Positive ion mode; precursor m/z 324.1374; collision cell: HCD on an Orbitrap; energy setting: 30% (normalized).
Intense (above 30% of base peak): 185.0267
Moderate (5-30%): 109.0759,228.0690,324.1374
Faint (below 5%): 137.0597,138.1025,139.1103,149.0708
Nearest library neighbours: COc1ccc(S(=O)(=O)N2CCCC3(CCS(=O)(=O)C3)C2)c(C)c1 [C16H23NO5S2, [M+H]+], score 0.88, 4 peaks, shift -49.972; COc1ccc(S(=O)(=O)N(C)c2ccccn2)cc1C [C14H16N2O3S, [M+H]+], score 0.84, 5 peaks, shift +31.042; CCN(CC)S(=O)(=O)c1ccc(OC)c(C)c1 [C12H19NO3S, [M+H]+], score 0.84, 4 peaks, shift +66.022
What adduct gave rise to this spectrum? [M+H]+
Provide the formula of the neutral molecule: C15H21N3O3S
MS2 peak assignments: 228.0690 C10H14NO3S+; 185.0267 C8H9O3S+; 109.0759 C6H9N2+
Which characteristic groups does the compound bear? sulfonamide; benzene ring; pyrazole
Report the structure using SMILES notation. CCOc1ccc(S(=O)(=O)N(C)Cc2cnn(CC)c2)cc1
